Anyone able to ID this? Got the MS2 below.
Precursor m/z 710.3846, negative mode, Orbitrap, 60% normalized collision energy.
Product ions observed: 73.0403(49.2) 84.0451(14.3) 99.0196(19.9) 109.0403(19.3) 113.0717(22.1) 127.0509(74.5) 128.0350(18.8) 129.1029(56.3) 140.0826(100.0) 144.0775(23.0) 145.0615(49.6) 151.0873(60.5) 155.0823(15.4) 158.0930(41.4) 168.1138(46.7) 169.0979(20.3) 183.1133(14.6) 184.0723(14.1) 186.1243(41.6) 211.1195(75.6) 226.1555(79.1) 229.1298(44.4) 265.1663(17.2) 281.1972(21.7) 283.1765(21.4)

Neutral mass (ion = [M-H]-): 710.3846 + 1.0073 = 711.3919 Da.
Note: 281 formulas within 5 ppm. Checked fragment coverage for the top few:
C33H56F3N3O10 +0.1 ppm, 100%
C37H51F2N7O5 -0.1 ppm, 100%
C31H53N9O10 +0.5 ppm, 100%
C42H54ClN5O3 +0.5 ppm, 100%
C32H57N9O5S2 -0.7 ppm, 100%
Coverage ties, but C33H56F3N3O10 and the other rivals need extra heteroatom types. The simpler C31H53N9O10 is right (+0.5 ppm; RDBE 10).
The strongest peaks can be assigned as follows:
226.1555 C11H20N3O2-, loss of C20H32N6O8
211.1195 C9H15N4O2-, loss of C22H37N5O8
151.0873 C8H11N2O-, loss of C23H41N7O9
145.0615 C5H9N2O3-, loss of C26H43N7O7
140.0826 C6H10N3O-, loss of C25H42N6O9
129.1029 C6H13N2O-, loss of C25H39N7O9
127.0509 C5H7N2O2-, loss of C26H45N7O8
Fragmentation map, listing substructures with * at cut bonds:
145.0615 *NC(CCC(N)=O)C(=O)O
129.1029 *C1CCCN1C(=O)CN
Hit: Gplgiagq, C31H53N9O10, CCC(C)C(NC(=O)CNC(=O)C(CC(C)C)NC(=O)C1CCCN1C(=O)CN)C(=O)NC(C)C(=O)NCC(=O)NC(CCC(N)=O)C(=O)O
